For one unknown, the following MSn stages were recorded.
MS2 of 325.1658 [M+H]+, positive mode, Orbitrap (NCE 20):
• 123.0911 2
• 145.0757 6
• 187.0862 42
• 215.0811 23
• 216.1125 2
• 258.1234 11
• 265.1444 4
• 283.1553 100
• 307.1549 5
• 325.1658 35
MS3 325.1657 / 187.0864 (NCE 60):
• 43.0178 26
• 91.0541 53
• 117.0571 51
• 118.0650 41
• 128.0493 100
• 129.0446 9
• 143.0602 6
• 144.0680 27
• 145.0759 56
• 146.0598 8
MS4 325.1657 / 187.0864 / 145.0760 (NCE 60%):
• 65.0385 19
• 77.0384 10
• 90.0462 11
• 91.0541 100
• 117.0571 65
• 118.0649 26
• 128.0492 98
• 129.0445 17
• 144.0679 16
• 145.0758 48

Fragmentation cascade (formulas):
C18H21N4O2+, minus C7H10N2O gives C11H11N2O+, minus C2H2O gives C9H9N2+
FORMULA	C18H20N4O2
SMILES	C(C(=O)NCCn1cccc1)n1ccc2c(NC(C)=O)cccc21
